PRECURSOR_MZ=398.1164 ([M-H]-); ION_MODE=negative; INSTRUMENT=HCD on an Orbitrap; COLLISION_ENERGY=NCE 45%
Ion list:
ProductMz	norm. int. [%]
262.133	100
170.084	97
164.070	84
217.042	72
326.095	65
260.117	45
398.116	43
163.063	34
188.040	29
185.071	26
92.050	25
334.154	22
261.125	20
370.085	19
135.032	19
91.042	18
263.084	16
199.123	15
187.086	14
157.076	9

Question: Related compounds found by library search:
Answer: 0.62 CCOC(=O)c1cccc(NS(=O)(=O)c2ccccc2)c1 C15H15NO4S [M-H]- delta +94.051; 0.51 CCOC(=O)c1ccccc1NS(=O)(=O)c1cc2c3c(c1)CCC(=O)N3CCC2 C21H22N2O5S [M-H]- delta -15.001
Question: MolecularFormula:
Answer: C20H21N3O4S
Question: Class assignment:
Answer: Pyrazoles
Question: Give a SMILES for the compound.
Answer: Cc1cc(-c2ccc(C)c(S(=O)(=O)Nc3cccc(C(=O)OCC)c3)c2)n[nH]1
Question: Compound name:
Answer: ETHYL 3-[2-METHYL-5-(3-METHYL-1H-PYRAZOL-5-YL)BENZENESULFONAMIDO]BENZOATE
